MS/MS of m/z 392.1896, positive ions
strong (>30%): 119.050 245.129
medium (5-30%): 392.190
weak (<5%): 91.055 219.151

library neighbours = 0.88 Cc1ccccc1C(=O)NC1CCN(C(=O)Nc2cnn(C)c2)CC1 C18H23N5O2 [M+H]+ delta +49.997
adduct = [M+H]+
formula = C19H23F2N5O2
fragments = 245.129 C14H17N2O2+
rdbe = 10
name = N-[1-(2,2-difluoroethyl)-1H-pyrazol-4-yl]-4-(4-methylbenzamido)piperidine-1-carboxamide
smiles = c1(C)ccc(C(=O)NC2CCN(C(=O)Nc3cnn(CC(F)F)c3)CC2)cc1
instrument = Bruker timsTOF Pro 2
collision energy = 20 eV
ccs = 195.1
